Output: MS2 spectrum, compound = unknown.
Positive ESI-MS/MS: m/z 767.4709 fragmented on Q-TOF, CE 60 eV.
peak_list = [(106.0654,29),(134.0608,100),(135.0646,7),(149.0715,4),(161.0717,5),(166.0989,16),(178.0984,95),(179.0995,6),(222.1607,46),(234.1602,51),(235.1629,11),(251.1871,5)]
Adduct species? [2M+H]+. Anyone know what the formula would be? C21H29N5O2. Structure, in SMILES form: Cn1cc(C2C(CNC(=O)c3cc[nH]c3C3CC3)CC(=O)N2C(C)(C)C)cn1.
